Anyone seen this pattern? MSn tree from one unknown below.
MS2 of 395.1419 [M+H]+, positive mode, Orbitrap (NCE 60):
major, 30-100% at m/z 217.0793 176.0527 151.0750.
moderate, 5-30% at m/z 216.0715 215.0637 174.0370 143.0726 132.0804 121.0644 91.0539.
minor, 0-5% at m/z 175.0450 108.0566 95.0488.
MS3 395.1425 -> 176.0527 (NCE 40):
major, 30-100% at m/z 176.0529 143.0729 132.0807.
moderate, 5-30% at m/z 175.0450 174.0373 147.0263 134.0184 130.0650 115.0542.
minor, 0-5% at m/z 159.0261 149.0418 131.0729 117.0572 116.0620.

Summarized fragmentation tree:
C22H23N2O3S+ -(C12H13NO3)-> C10H10NS+
Which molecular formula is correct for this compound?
C22H22N2O3S
Any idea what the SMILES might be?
COc1cc(CC(=O)N2CCc3cc(-c4csc(C)n4)ccc32)cc(OC)c1
Known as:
2-(3,5-DIMETHOXYPHENYL)-1-[5-(2-METHYL-1,3-THIAZOL-4-YL)-2,3-DIHYDRO-1H-INDOL-1-YL]ETHAN-1-ONE
